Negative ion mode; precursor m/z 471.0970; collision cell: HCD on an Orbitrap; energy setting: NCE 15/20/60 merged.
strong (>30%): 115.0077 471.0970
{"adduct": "[M+Cl]-", "neutral_mass": "436.1289", "candidate_formulas": "C32H20S (-2.2 ppm), C22H25ClO7 (-2.9 ppm), C13H26F2N4O6S2 (+3.2 ppm); 135 CHNOPSFCl formulas within 5 ppm", "formula": "C22H25ClO7", "precursor_ion": "C22H25Cl2O7-"}
